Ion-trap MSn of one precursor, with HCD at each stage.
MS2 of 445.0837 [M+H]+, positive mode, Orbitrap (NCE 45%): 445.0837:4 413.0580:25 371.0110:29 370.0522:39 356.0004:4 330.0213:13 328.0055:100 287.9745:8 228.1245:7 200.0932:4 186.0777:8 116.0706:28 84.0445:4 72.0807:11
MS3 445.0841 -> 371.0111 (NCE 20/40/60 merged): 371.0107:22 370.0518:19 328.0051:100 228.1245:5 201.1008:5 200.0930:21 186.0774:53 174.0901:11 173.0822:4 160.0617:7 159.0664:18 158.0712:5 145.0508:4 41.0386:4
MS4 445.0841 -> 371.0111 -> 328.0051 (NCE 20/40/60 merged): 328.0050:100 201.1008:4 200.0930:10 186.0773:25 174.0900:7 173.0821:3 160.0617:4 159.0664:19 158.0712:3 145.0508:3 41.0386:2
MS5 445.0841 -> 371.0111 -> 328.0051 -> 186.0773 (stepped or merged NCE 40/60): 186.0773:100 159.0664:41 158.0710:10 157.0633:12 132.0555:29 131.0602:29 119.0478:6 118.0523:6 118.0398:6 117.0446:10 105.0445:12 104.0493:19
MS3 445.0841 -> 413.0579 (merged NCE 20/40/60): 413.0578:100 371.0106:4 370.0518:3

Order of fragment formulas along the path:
C15H22IN6O2+ -(C4H10O)-> C11H12IN6O+ -(CHNO)-> C10H11IN5+
C15H22IN6O2+ -(CH4O)-> C14H18IN6O+
What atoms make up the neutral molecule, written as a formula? C15H21IN6O2
Identify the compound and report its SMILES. COC(=O)NC(C)CNc1nccc(-c2cn(C(C)C)nc2I)n1
